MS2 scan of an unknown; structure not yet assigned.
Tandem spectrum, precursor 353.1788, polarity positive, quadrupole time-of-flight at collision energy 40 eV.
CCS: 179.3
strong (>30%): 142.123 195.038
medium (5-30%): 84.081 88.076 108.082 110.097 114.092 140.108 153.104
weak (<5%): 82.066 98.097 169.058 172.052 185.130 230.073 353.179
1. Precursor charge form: [M+H]+
2. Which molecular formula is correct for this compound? C17H22F2N4O2
3. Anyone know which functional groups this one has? amide; methoxy; tertiary amine; pyridine; piperidine; imidazole
4. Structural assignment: COCCN1CCC(NC(=O)c2c(C(F)F)nc3ccccn23)CC1
